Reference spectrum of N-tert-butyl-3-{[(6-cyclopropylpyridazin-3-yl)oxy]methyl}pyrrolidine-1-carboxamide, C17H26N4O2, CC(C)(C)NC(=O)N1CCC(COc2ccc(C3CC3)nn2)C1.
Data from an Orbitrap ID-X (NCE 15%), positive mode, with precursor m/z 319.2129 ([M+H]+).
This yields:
|Mass|relative abundance|
|:---|:---|
|84.0806|8|
|127.0864|9|
|183.1491|100|
|220.1445|3|
|263.1504|2|
|319.2129|10|
